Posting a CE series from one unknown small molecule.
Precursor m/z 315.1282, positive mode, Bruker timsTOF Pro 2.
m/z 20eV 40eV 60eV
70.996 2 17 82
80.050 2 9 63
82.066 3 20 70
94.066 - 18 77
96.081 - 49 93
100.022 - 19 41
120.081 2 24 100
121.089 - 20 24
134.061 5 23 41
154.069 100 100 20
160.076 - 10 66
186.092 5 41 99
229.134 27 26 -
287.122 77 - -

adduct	[M+H]+
fragments	229.134 C14H17N2O+, 186.092 C12H12NO+, 160.076 C10H10NO+, 134.061 C8H8NO+, 120.081 C8H10N+, 96.081 C6H10N+, 94.066 C6H8N+, 82.066 C5H8N+
formula	C16H18N4OS
name	7-methyl-2-{1-[(1,2,3-thiadiazol-5-yl)methyl]piperidin-4-yl}-1,3-benzoxazole
smiles	c1(C2CCN(Cc3cnns3)CC2)nc2cccc(C)c2o1
